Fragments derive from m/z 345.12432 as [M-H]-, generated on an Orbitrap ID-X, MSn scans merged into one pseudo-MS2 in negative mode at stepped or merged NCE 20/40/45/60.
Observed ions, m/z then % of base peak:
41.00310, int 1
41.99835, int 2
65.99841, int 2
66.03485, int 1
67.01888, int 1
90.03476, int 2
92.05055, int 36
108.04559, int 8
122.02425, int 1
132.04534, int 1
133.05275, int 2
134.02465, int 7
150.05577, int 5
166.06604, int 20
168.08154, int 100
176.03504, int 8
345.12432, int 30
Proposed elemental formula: C21H18N2O3. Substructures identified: amide; carbamate; benzene ring. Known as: 3-(acetylamino)phenyl diphenylcarbamate. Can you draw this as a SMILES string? CC(=O)Nc1cccc(OC(=O)N(c2ccccc2)c2ccccc2)c1.
